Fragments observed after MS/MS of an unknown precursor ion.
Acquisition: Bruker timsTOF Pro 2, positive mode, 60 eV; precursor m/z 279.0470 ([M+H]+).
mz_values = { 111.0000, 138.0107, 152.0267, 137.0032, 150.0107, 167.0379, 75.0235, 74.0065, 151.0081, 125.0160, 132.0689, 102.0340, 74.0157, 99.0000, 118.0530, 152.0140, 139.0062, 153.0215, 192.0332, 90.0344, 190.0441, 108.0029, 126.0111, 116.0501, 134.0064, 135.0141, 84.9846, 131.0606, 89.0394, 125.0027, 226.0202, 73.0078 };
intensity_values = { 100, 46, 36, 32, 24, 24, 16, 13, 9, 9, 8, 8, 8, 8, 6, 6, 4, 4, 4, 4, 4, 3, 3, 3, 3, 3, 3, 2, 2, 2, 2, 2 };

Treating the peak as [M+H]+ leaves a neutral of 279.0470 - 1.0073 = 278.0397 Da.
55 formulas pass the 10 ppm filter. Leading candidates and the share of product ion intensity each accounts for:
C12H11ClN4S +1.5 ppm, 96%
C8H12FN4O2PS -1.9 ppm, 94%
C8H9F2N4O3P +6.1 ppm, 94%
Preferred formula C12H11ClN4S -- +1.5 ppm, RDBE 9, strongest fragment support.
Identify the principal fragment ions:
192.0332 C9H7ClN3+, loss of C3H5NS
167.0379 C6H7N4S+, loss of C6H5Cl
151.0081 C5H3N4S+, loss of C7H9Cl
125.0160 C7H6Cl+, loss of C5H6N4S; chlorobenzyl
111.0000 C6H4Cl+, loss of C6H8N4S
75.0235 C6H3+, loss of C6H9ClN4S
74.0157 C6H2+, loss of C6H10ClN4S
Verdict: 3-{[5-(4-chlorophenyl)-4-methyl-4H-1,2,4-triazol-3-yl]sulfanyl}propanenitrile, formula C12H11ClN4S, SMILES Cn1c(SCCC#N)nnc1-c1ccc(Cl)cc1.
